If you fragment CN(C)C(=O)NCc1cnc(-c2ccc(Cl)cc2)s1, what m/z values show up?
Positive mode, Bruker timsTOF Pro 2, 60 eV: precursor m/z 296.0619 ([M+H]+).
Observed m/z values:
174.0376	100
209.0064	37
154.9721	24
138.0110	19
70.9958	15
104.0500	7
251.0045	7
207.9991	6
